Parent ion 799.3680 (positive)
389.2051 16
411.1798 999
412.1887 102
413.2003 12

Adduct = [2M+Na]+
Formula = C23H24N4O2
Instrument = Bruker timsTOF Pro 2
Collision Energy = 20 eV
